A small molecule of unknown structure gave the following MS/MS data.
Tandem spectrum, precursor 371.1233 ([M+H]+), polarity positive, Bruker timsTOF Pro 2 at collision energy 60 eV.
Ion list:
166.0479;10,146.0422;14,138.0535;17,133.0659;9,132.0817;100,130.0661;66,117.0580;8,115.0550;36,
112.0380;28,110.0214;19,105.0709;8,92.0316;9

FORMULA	C17H17F3N2O4
SMILES	O=C(O)C1CN(C(=O)C2CC(=O)N(CC(F)(F)F)C2)Cc2ccccc21
